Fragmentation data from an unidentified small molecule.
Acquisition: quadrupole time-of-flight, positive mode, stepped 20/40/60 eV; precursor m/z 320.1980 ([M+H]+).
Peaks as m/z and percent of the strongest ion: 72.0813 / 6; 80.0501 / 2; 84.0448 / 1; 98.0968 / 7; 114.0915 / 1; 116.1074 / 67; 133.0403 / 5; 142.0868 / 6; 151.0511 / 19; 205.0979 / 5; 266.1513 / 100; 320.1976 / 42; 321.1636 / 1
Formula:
C17H25N3O3
Q: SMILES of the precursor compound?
CC1CN(C(=O)NCc2ccnc(OCC3CC3)c2)CCCO1
Molecule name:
N-{[2-(cyclopropylmethoxy)pyridin-4-yl]methyl}-2-methyl-1,4-oxazepane-4-carboxamide
